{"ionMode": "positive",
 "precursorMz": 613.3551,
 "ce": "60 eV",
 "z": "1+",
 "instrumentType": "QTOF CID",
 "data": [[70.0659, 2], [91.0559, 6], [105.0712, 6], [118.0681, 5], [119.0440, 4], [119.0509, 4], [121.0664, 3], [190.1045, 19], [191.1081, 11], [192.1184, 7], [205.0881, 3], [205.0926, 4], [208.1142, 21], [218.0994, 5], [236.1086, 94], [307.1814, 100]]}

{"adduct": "[2M+H]+", "neutral_mass": "306.1744", "formula": "C17H23FN2O2", "rdbe": "7", "groups": "amide; alcohol; tertiary amine; benzene ring; pyrrolidine", "smiles": "O=C(c1ccc(CN2CCCC2)cc1)N1CC(F)CC1CO"}
